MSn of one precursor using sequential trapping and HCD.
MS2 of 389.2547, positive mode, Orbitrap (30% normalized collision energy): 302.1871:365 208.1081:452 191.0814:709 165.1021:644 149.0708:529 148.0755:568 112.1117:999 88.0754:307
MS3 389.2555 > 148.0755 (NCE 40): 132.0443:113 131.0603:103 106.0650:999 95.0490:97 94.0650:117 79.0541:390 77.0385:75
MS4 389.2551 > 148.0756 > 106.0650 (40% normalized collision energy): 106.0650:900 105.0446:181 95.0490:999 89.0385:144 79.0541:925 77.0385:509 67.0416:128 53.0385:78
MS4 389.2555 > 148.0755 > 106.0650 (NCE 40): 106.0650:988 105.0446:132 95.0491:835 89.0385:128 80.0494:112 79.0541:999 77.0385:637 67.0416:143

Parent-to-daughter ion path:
C21H33N4O3+ -(C12H23N3O2)-> C9H10NO+ -(C2H2O)-> C7H8N+
C21H33N4O3+ -(C12H23N3O2)-> C9H10NO+ -(C2H2O)-> C7H8N+
1. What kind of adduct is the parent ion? [M+H]+
2. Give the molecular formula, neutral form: C21H32N4O3
3. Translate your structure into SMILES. CC(=O)Nc1cccc(CNC(=O)NCC2(N3CCOCC3)CCCCC2)c1
